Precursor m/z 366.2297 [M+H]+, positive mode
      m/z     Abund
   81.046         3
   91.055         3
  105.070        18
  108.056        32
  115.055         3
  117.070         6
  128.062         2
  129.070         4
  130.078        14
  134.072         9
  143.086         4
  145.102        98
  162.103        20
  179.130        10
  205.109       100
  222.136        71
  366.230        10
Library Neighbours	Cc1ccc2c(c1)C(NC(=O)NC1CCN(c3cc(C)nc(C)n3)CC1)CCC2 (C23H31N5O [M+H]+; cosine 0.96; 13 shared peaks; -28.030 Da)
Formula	C21H27N5O
Precursor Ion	C21H28N5O+
Fragments	222.136 C10H16N5O+, 205.109 C10H13N4O+, 179.130 C9H15N4+, 162.103 C9H12N3+, 145.102 C11H13+, 130.078 C10H10+, 108.056 C5H6N3+, 105.070 C8H9+
Smiles	Cc1ccc2c(c1)C(NC(=O)NC1CCN(c3cccnn3)CC1)CCC2
Instrument	Bruker timsTOF Pro 2
Collision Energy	stepped 20/40/60 eV
Ccs	189.2
